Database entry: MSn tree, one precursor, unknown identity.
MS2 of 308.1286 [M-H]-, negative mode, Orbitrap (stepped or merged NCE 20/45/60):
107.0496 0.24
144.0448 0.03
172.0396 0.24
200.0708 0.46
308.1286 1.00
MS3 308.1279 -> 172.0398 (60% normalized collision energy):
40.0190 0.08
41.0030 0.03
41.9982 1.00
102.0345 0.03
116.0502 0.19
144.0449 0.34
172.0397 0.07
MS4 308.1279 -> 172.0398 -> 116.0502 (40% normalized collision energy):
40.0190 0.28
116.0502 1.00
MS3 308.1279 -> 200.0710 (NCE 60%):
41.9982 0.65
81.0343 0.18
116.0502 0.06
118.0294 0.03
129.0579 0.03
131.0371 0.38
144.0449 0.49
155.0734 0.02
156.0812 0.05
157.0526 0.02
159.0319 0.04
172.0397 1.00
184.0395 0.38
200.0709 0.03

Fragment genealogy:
C19H18NO3- -(C9H12O)-> C10H6NO2- -(C2O2)-> C8H6N-
C19H18NO3- -(C7H8O)-> C12H10NO2-
Question: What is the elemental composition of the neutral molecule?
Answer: C19H19NO3
Question: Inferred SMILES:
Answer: O=c1c(CCCOCc2ccccc2)c(O)[nH]c2ccccc12
